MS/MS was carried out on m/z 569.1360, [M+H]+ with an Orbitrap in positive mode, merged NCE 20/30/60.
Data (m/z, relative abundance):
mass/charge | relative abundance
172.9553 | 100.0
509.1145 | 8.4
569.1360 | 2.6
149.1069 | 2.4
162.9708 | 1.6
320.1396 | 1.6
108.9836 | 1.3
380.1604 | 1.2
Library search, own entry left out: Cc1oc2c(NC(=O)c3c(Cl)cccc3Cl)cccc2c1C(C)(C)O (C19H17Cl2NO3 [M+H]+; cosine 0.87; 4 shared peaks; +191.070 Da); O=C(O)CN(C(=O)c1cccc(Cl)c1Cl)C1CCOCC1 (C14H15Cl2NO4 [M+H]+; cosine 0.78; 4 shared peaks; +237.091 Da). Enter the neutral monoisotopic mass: 568.1280. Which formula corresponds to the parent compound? C28H26Cl2N4O5. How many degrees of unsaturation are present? 17. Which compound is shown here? Carotegrast methyl. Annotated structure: COC(=O)C(Cc1ccc(-n2c(=O)c3cc(N(C)C)ccc3n(C)c2=O)cc1)NC(=O)c1c(Cl)cccc1Cl.
